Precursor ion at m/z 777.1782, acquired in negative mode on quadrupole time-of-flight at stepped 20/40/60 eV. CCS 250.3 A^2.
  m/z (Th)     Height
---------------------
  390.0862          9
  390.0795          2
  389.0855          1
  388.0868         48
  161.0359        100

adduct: [2M-H]-
neutral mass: 389.0942
formula: C19H17ClFN3O3
